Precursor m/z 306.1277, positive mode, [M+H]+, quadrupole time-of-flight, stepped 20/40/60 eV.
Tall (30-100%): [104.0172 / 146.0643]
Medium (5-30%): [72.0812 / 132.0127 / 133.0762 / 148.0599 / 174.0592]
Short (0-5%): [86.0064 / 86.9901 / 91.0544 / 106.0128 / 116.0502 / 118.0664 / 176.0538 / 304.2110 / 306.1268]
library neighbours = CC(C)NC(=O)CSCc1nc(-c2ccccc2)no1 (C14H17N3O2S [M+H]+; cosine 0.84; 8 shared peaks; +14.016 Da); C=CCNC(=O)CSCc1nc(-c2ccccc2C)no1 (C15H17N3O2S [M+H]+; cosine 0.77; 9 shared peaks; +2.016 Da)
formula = C15H19N3O2S
fragments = 146.0643 C6H12NOS+, 133.0762 C8H9N2+, 104.0172 C3H6NOS+, 72.0812 C4H10N+
rdbe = 8
groups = amide; thioether; benzene ring
smiles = Cc1ccccc1-c1noc(CSCC(=O)NC(C)C)n1
